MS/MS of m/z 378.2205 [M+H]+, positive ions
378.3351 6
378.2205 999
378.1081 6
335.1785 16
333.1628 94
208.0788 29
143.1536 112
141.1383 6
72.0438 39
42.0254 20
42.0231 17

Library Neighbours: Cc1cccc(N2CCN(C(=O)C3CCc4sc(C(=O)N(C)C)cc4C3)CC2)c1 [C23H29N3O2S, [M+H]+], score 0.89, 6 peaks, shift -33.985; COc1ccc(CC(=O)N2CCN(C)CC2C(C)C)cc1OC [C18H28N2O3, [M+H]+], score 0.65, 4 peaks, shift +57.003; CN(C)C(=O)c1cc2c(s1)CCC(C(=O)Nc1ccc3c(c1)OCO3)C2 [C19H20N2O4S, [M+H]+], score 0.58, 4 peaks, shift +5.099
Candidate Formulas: C19H33ClFNO3 (-0.2 ppm), C18H33FNO4P (+0.3 ppm), C20H31N3O2S (-1.3 ppm), C21H32NO3P (+3.3 ppm), C17H32FN3O3S (-4.3 ppm); 21 CHNOPSFCl formulas within 5 ppm
Formula: C20H31N3O2S
Neutral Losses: C2H7N (dimethylamine or ethylamine) to 333.1628
Smiles: CC(C)CN1CCN(C(=O)C2CCc3sc(C(=O)N(C)C)cc3C2)CC1
Name: N,N-DIMETHYL-5-[4-(2-METHYLPROPYL)PIPERAZINE-1-CARBONYL]-4,5,6,7-TETRAHYDRO-1-BENZOTHIOPHENE-2-CARBOXAMIDE
Instrument: Orbitrap ID-X
Collision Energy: 20% (normalized)
